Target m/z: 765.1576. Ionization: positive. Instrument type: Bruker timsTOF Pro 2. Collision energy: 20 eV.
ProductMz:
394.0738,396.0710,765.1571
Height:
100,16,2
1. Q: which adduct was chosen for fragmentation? [2M+Na]+
2. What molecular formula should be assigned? C19H15ClFN3O2
